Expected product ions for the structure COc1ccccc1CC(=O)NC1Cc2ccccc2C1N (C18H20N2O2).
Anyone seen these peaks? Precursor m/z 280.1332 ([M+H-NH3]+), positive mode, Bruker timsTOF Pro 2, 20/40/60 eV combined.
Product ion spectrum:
≤ 5 %:
130.0659 [C9H8N+]
5–30 %:
115.0547 [C9H7+],117.0578 [C8H7N+],121.0653 [C8H9O+],280.1341 [C18H18NO2+]
> 30 %:
91.0547 [C7H7+],132.0816 [C9H10N+]
Collision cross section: 173.8
